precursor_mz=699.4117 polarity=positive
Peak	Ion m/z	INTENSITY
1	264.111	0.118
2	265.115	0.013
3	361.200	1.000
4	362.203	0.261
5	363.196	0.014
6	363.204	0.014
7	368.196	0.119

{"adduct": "[2M+Na]+", "neutral_mass": "338.2107", "formula": "C20H26N4O", "precursor_ion": "C40H52N8NaO2+", "groups": "urea; benzene ring; piperidine; pyrrolidine; imidazole", "name": "N-{[1-(3-phenylpropyl)-1H-imidazol-2-yl]methyl}-2-azabicyclo[2.2.1]heptane-2-carboxamide", "smiles": "O=C(NCc1nccn1CCCc1ccccc1)N1CC2CCC1C2", "instrument": "Bruker timsTOF Pro 2", "collision_energy": "stepped 20/40/60 eV", "ccs": "276.1"}
